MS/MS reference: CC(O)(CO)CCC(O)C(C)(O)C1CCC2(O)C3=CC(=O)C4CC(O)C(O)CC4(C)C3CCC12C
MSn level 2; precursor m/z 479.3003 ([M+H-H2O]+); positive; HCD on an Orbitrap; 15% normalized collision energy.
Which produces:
163.039	100
301.180	68	C19H25O3+
443.279	67	C27H39O5+
461.290	61	C27H41O6+
479.299	36	C27H43O7+
